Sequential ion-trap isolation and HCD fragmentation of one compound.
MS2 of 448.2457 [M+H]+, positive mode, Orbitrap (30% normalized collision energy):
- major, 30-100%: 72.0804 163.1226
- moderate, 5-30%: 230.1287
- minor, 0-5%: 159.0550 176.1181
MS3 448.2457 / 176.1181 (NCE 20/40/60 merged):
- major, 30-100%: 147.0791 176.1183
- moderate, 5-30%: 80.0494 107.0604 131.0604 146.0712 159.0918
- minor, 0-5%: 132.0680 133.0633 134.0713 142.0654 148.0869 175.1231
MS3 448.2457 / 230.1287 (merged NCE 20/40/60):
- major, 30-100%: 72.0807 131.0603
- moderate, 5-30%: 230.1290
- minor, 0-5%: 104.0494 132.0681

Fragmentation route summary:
C24H30N7O2+, minus C14H16N4O2 gives C10H14N3+
C24H30N7O2+, minus C11H14N4O gives C13H16N3O+
- Formula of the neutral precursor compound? C24H29N7O2
- Structural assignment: CCCC(NC(=O)Cc1ccc(-n2cnnn2)cc1)C(=O)Nc1cccc(N2CCCC2)c1
